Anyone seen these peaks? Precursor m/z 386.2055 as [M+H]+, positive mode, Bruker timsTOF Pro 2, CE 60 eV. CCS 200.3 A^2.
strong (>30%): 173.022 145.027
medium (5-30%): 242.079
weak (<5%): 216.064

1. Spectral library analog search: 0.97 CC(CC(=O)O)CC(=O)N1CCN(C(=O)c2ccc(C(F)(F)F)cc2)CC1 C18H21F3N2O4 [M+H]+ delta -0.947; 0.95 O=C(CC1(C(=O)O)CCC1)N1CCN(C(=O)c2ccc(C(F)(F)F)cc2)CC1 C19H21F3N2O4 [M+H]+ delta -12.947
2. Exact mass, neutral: 385.1977
3. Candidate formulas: C21H30ClF2NO (-0.5 ppm), C19H26F3N3O2 (+1.3 ppm), C12H23F4N9O (+5.3 ppm), C16H27N5O6 (+5.4 ppm), C18H28FN3O5 (-8.0 ppm); 62 CHNOPSFCl formulas within 10 ppm
4. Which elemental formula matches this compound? C19H26F3N3O2
5. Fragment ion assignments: 242.079 C12H11F3NO+; 173.022 C8H4F3O+; 145.027 C7H4F3+
6. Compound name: N-tert-butyl-2-{4-[3-(trifluoromethyl)benzoyl]piperazin-1-yl}propanamide
7. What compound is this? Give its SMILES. CC(C(=O)NC(C)(C)C)N1CCN(C(=O)c2cccc(C(F)(F)F)c2)CC1
